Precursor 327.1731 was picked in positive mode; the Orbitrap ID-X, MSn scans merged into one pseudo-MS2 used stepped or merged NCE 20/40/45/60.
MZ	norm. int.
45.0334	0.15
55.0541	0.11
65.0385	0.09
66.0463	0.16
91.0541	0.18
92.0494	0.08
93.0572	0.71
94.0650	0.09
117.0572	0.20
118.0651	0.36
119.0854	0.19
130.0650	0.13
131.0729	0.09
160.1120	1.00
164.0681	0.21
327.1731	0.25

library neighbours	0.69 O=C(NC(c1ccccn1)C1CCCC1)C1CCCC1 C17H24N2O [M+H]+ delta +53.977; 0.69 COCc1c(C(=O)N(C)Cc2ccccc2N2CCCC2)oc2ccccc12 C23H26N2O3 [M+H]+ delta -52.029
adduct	[M+H]+
candidate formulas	C15H28ClFO4 (-0.6 ppm), C11H27ClN6OS (+0.8 ppm), C16H26N2O3S (-1.8 ppm), C17H27O4P (+3.5 ppm), C16H29ClF2S (+3.6 ppm); 19 CHNOPSFCl formulas within 5 ppm
formula	C16H26N2O3S
fragments	160.1120 C11H14N+, 118.0651 C8H8N+, 93.0572 C6H7N+
smiles	COCC(C)CS(=O)(=O)N1CCCC1CCc1ccccn1
